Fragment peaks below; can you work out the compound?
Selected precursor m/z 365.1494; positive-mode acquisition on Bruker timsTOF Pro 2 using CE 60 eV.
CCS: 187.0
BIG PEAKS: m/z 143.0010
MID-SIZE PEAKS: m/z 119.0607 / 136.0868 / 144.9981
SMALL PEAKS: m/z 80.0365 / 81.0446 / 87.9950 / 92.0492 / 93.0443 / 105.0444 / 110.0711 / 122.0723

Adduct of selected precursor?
[M+H]+
Identify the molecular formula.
C16H21ClN6O2
Which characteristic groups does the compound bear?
amide, lactam, pyrazole, aryl chloride
Enter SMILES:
CC(C)n1nccc1C1NC(=O)CCC1NC(=O)c1nn(C)cc1Cl
